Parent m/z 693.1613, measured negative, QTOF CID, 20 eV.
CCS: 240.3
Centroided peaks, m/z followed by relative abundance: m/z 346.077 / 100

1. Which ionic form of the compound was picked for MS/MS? [2M-H]-
2. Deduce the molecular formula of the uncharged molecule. C14H18FNO6S
